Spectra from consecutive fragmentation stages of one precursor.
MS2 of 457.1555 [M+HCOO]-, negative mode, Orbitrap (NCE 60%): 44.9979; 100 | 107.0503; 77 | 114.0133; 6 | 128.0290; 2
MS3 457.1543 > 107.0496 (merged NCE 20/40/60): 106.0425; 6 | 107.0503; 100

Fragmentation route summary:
C22H25N4O5S- -(C15H18N4O4S)-> C7H7O-
Molecular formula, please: C21H24N4O3S
Propose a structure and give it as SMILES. COc1ccc(CNC(=O)CSc2nnc(COc3ccccc3C)n2C)cc1
